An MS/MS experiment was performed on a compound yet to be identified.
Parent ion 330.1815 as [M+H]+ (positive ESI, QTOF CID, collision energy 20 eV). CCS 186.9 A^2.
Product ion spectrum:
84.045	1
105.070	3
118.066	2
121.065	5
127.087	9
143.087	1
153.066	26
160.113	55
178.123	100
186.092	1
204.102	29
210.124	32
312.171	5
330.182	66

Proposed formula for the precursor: C18H24N3O3+. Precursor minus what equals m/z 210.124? C8H8O. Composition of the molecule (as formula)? C18H23N3O3. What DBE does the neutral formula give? 9. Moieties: urea, benzene ring, morpholine. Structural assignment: CC1CN(C(=O)Nc2cc(C(C)C)on2)CC(c2ccccc2)O1. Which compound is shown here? 2-methyl-6-phenyl-N-[5-(propan-2-yl)-1,2-oxazol-3-yl]morpholine-4-carboxamide.
